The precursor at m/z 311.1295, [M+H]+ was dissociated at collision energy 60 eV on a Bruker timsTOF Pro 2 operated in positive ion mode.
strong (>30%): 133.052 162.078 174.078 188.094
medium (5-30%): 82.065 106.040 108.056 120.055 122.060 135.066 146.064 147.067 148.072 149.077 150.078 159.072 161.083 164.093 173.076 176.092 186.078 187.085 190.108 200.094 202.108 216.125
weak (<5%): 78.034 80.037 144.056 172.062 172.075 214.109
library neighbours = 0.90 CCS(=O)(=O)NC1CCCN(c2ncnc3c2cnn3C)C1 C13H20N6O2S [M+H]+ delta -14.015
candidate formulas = C16H19FO5 (+1.8 ppm), C12H18N6O2S (+3.3 ppm), C9H17ClF2N8 (-3.4 ppm), C9H16F2N6O4 (+6.8 ppm); 42 CHNOPSFCl formulas within 10 ppm
formula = C12H18N6O2S
smiles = N(C1CCCN(c2ncnc3c2cnn3C)C1)S(C)(=O)=O
